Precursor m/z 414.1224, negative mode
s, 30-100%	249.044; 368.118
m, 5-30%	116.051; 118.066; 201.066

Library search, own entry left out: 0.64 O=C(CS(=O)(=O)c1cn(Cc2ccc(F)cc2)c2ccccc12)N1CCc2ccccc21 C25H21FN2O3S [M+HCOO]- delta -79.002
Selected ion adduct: [M+HCOO]-
So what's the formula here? C20H20ClN3O2
Molecular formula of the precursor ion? C21H21ClN3O4-
What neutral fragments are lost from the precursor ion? CH2O2 (formic acid from the adduct) to 368.118
Structure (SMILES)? O=C(NCC(=O)N1CCc2ccccc21)N1CCc2cc(Cl)ccc2C1
Which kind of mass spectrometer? Bruker timsTOF Pro 2
CE: stepped 20/40/60 eV
Collision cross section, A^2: 196.3
